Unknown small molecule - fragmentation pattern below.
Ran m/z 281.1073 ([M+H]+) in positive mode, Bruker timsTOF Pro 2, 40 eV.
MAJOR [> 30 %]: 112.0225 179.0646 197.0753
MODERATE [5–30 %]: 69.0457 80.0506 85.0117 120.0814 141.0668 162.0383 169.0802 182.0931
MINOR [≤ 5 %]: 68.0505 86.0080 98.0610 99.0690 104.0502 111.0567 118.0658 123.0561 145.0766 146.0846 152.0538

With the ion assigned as [M+H]+, the free molecule has mass 281.1073 - 1.0073 = 280.1000.
Candidates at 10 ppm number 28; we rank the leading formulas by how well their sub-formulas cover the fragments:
C12H16N4O2S +2.2 ppm, 99%
C9H17FN4O3S -1.8 ppm, 75%
C9H14F2N4O4 +6.1 ppm, 74%
C7H17ClN8S +5.3 ppm, 69%
C10H21N2O3PS -3.7 ppm, 67%
The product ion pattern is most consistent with C12H16N4O2S (mass error +2.2 ppm, RDBE 7).
Product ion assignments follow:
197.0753 C9H13N2OS+, loss of C3H4N2O
182.0931 C8H12N3O2+, loss of C4H5NS
179.0646 C9H11N2S+, loss of C3H6N2O2
169.0802 C8H13N2S+, loss of C4H4N2O2
162.0383 C9H8NS+, loss of C3H9N3O2
141.0668 C6H9N2O2+, loss of C6H8N2S
112.0225 C5H6NS+, loss of C7H11N3O2
80.0506 C5H6N+, loss of C7H11N3O2S
69.0457 C3H5N2+, loss of C9H12N2O2S
Rough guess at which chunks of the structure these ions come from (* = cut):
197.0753 *C1CC(O)CN1CCc1ccns1
182.0931 *CN1CC(O)CC1c1nc(C)no1
179.0646 *C1CC(*)N(CCc2ccns2)C1
141.0668 *C(O)CC(*)c1nc(C)no1
Assigned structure Cc1noc(C2CC(O)CN2CCc2ccns2)n1; molecular formula C12H16N4O2S.
